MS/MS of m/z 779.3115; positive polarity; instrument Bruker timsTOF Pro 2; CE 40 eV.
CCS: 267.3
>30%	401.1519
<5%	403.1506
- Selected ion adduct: [2M+Na]+
- Elemental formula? C19H26N2O4S
- How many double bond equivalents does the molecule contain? 8
